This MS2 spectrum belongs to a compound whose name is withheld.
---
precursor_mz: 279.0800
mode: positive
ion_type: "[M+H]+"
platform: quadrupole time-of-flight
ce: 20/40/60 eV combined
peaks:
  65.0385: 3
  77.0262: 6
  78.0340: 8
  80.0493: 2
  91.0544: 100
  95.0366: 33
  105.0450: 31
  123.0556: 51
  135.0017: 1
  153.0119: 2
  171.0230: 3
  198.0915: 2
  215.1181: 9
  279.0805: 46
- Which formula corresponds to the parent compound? C13H14N2O3S
- Translate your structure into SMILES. c1cnc(O)cc1CNS(=O)(=O)Cc1ccccc1
